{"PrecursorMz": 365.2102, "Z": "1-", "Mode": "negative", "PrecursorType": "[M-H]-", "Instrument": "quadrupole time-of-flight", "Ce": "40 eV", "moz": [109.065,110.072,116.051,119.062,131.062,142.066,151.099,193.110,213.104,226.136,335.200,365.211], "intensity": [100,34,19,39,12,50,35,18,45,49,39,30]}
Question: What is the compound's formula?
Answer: C20H26N6O
Question: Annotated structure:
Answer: CCc1nc(CN2CCOCC2c2c(C)nn(-c3ccccc3)c2C)n[nH]1
Question: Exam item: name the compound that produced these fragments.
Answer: 3-(3,5-dimethyl-1-phenyl-1H-pyrazol-4-yl)-4-[(5-ethyl-1H-1,2,4-triazol-3-yl)methyl]morpholine
